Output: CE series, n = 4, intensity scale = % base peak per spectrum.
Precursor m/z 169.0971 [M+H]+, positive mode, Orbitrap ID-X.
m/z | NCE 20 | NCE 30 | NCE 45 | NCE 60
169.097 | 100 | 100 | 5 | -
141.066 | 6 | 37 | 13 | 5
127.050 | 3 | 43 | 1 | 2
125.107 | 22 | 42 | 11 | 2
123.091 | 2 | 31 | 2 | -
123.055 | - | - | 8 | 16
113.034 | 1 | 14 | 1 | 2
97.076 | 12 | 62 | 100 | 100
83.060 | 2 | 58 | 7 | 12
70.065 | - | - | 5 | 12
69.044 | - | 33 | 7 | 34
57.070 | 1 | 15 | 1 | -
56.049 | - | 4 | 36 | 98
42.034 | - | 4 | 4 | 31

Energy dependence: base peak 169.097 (C8H13N2O2+) at low CE -> 97.076 (C5H9N2+) at high CE.
1. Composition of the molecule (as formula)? C8H12N2O2
2. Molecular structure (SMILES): CCn1nc(C)c(C(=O)O)c1C
